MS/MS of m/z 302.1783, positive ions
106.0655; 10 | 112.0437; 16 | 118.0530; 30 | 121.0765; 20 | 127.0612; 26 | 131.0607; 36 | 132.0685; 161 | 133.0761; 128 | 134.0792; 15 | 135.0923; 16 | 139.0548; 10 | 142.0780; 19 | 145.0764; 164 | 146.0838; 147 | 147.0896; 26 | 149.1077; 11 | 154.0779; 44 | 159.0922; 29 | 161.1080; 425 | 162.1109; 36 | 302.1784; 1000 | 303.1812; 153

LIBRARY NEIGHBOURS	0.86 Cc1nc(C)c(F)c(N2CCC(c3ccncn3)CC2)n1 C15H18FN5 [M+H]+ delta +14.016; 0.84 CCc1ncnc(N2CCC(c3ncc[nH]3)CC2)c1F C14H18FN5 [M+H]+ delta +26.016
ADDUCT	[M+H]+
CANDIDATE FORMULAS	C16H20FN5 (+2.5 ppm), C8H24FN7O2S (+4.7 ppm), C11H26F2N3O2P (-6.8 ppm); 14 CHNOPSFCl formulas within 10 ppm
FORMULA	C16H20FN5
SMILES	CCc1ncnc(N2CCC(c3nccc(C)n3)CC2)c1F
INSTRUMENT	Bruker timsTOF Pro 2
COLLISION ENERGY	stepped 20/40/60 eV
CCS	175.1
